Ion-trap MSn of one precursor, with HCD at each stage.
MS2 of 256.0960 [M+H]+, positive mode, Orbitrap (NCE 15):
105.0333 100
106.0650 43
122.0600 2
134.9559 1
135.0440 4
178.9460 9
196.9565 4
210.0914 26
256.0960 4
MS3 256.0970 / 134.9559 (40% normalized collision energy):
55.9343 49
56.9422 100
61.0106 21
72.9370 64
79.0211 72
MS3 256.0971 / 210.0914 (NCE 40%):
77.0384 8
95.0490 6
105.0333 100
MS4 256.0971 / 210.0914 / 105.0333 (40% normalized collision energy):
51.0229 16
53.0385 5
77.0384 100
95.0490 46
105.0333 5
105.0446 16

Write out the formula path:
C15H14NO3+, minus CH2O2 gives C14H12NO+, minus C7H7N gives C7H5O+
What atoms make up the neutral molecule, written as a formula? C15H13NO3
Which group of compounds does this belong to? Benzoic acids and derivatives
Library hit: 2-Benzamido-2-phenylacetic acid
Structure, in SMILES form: O=C(NC(C(=O)O)c1ccccc1)c1ccccc1
